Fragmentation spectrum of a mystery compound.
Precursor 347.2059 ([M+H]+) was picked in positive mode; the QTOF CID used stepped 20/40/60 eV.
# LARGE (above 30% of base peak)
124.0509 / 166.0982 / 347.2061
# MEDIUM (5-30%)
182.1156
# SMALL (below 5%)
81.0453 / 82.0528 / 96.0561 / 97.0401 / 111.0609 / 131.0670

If [M+H]+ is correct, the neutral compound is 347.2059 - 1.0073 = 346.1986 Da.
Formula: C16H25F3N4O, +1.7 ppm, RDBE 5 (one of 30 candidates at 10 ppm).
Assigned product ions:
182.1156 C8H15F3N+, loss of C8H11N3O
166.0982 C8H12N3O+, loss of C8H14F3N
124.0509 C5H6N3O+, loss of C11H20F3N
Fragment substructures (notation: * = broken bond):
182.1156 *N(C)C1CCCCC1C(F)(F)F
166.0982 *C(=O)Nc1cn(C)nc1C(C)C
124.0509 *C(=O)Nc1cn(C)nc1*
Correct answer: CC(C)c1nn(C)cc1NC(=O)N(C)C1CCCCC1C(F)(F)F with formula C16H25F3N4O
